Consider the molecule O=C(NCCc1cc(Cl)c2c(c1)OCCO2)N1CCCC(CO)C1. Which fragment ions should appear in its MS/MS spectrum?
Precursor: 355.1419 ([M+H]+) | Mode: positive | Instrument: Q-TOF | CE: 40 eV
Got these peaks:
strong (>30%): 98.0968 [C6H12N+] 116.1074 [C6H14NO+]
medium (5-30%): 81.0703 [C6H9+] 88.0397 124.0761 [C7H10NO+] 142.0867 [C7H12NO2+] 197.0366 [C10H10ClO2+]
weak (<5%): 70.0658 [C4H8N+] 79.0546 [C6H7+] 96.0811 [C6H10N+] 162.0678
